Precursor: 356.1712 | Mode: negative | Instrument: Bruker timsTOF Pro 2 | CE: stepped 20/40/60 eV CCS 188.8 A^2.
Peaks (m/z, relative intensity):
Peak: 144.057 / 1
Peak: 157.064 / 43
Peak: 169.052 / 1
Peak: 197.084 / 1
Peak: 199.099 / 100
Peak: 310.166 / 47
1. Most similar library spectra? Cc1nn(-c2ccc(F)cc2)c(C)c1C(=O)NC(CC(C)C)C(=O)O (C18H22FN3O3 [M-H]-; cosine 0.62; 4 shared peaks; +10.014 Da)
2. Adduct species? [M+HCOO]-
3. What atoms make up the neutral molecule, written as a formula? C17H21N5O
4. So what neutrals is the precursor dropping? CH2O2 (formic acid from the adduct) to 310.166
5. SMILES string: O=C(NCC1CCC1)N1CCn2c(nnc2-c2ccccc2)C1
